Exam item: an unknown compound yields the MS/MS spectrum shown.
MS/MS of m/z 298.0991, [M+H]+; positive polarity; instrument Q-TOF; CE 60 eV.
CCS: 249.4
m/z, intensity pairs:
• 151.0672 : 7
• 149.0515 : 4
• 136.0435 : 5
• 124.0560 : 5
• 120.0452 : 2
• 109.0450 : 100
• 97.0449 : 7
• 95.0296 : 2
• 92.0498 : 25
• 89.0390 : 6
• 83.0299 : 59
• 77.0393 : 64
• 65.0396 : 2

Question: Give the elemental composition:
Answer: C16H12FN3O2
Question: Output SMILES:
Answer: O=C(Nc1ccccc1)c1nc(-c2ccc(C)c(F)c2)no1
